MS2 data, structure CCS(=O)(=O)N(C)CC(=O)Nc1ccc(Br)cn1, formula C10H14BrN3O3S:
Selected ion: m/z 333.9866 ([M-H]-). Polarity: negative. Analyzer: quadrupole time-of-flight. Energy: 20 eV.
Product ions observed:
mass=63.9619;height=2
mass=92.9993;height=4
mass=162.0224;height=34
mass=162.0282;height=9
mass=170.9515;height=5
mass=170.9559;height=14
mass=241.9933;height=100
mass=333.9865;height=19
CCS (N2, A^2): 164.8
